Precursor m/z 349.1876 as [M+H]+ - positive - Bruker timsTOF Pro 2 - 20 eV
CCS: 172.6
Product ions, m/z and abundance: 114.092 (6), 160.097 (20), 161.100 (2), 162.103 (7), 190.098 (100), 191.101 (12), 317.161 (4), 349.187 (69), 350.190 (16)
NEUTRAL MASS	348.1798
FORMULA	C17H24N4O4
PRECURSOR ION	C17H25N4O4+
FRAGMENTS	317.161 C16H21N4O3+; 190.098 C10H12N3O+; 162.103 C9H12N3+; 160.097 C7H14NO3+; 114.092 C6H12NO+
GROUPS	carboxylic acid, amide, methoxy, piperidine, pyrrolidine
SMILES	COCC1(C(=O)O)CCCN1C(=O)C1CCN(c2cnccn2)CC1
